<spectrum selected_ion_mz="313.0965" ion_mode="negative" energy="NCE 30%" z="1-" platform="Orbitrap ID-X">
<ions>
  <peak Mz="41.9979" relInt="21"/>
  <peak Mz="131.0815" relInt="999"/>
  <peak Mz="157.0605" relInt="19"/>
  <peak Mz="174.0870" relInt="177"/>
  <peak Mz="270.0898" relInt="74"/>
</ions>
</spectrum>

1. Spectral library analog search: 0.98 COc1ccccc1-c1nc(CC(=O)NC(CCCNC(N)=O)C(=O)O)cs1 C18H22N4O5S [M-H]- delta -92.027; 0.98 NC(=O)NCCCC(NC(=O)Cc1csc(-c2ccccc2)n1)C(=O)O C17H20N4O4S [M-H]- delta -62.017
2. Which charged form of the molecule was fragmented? [M-H]-
3. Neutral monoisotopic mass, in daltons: 314.1049
4. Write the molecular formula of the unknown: C12H18N4O4S
5. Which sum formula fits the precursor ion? C12H17N4O4S-
6. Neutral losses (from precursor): CHNO (isocyanic acid) to 270.0898
7. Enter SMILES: N(CCCC(NC(=O)Cc1csc(C)n1)C(=O)O)C(N)=O
